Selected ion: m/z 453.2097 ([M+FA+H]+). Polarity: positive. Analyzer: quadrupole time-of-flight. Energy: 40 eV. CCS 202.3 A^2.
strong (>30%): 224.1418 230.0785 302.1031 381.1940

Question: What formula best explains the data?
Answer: C21H25F3N4O
Question: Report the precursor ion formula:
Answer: C22H28F3N4O3+
Question: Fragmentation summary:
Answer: 230.0785 C11H11F3NO+
Question: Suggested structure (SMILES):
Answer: Cc1cc(N2CCN(C(=O)Cc3cccc(C(F)(F)F)c3)CC2)nc(C(C)C)n1
